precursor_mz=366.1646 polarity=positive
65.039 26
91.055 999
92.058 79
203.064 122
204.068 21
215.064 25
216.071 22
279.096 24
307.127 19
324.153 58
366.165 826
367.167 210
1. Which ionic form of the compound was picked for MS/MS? [M+H]+
2. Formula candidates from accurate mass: C10H20FN9O5 (+0.5 ppm), C21H23N3OS (+3.1 ppm), C9H25ClFN7O5 (-4.5 ppm), C18H21F2N3O3 (+6.1 ppm); 70 CHNOPSFCl formulas within 10 ppm
3. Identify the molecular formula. C21H23N3OS
4. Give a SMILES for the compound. CC(=O)NCCCc1ccc(-c2csc(NCc3ccccc3)n2)cc1
5. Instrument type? Bruker timsTOF Pro 2
6. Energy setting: stepped 20/40/60 eV
7. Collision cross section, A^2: 187.6
